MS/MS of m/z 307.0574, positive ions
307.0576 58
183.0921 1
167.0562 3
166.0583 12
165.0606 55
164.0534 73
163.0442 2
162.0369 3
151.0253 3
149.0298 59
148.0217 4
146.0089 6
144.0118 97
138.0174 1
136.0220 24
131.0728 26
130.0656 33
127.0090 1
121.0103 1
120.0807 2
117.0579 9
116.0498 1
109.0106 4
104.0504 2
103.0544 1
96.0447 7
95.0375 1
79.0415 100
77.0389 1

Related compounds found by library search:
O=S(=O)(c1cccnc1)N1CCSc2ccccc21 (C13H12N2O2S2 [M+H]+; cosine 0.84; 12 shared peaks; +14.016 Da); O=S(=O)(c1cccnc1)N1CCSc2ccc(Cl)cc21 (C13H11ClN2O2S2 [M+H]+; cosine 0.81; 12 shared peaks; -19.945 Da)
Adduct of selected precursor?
[M+H]+
Neutral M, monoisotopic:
306.0497
Formula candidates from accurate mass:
C8H13F3N2O5S (+1.3 ppm), C14H14N2O2S2 (+1.5 ppm), C9H16ClFO8 (-5.4 ppm); 80 CHNOPSFCl formulas within 10 ppm
Which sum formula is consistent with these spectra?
C14H14N2O2S2
Which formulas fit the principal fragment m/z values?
165.0606 C9H11NS+; 164.0534 C9H10NS+; 149.0298 C8H7NS+; 144.0118 C5H6NO2S+; 136.0220 C7H6NS+; 131.0728 C9H9N+; 130.0656 C9H8N+; 79.0415 C5H5N+
Best-matching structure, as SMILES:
CC1CN(S(=O)(=O)c2cccnc2)c2ccccc2S1
Instrument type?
Bruker timsTOF Pro 2
Which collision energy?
stepped 20/40/60 eV
CCS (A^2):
164.1
